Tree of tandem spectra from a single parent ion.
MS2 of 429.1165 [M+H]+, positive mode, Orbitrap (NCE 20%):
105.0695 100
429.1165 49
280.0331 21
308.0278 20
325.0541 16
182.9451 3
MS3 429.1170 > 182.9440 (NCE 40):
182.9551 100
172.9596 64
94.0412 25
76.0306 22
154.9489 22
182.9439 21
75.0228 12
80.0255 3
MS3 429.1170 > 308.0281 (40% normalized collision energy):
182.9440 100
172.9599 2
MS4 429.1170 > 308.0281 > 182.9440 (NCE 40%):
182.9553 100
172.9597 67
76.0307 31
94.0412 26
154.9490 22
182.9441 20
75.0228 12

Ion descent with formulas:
C22H26BrN2O2+ -(C15H22N2O)-> C7H4BrO+
C22H26BrN2O2+ -(C8H11N)-> C14H15BrNO2+ -(C7H11NO)-> C7H4BrO+
- Neutral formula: C22H25BrN2O2
- Structural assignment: Cc1ccc(CNC(=O)C2(C)CCCN(C(=O)c3cccc(Br)c3)C2)cc1
- Which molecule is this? 1-(3-bromobenzoyl)-3-methyl-N-[(4-methylphenyl)methyl]piperidine-3-carboxamide
